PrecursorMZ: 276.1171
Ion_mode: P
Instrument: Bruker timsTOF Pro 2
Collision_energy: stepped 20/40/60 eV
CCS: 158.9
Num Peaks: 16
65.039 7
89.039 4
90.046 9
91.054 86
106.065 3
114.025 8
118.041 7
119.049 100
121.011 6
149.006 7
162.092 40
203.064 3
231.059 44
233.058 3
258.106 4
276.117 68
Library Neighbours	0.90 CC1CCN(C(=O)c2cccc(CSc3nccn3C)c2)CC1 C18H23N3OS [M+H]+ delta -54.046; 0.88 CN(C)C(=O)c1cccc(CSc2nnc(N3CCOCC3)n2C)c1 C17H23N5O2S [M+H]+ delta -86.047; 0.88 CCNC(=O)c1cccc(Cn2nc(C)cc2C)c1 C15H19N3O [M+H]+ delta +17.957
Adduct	[M+H]+
Formula	C14H17N3OS
Rdbe	8
Smiles	CCNC(=O)c1cccc(CSc2nccn2C)c1
